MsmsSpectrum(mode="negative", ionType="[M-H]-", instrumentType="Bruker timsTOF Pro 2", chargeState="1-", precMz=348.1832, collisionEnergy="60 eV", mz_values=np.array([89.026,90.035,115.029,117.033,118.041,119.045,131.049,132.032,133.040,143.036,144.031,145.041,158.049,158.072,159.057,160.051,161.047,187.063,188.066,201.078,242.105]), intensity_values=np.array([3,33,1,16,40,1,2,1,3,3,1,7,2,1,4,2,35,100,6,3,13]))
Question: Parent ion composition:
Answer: C20H22N5O-
Question: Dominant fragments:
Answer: 187.063 C9H7N4O-, 161.047 C7H5N4O-, 118.041 C6H4N3-
Question: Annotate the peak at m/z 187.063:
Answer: C9H7N4O-
Question: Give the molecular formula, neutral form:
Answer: C20H23N5O
Question: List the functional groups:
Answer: amide; tertiary amine; benzene ring; piperidine
Question: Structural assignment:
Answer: c1(C)cccc(CN2CCC(NC(=O)c3cccc4nn[nH]c34)CC2)c1
